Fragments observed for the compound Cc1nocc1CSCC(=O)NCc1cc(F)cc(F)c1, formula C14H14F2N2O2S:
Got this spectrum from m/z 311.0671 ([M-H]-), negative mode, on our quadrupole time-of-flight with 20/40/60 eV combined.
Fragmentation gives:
0-5% | 277.080	138.016	73.010	109.016	108.046	224.053	84.975	142.047	127.037	155.032	270.041
5-30% | 101.007	93.015	311.067	182.042
30-100% | 216.030	236.053	184.058	113.021
Collision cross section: 178.2
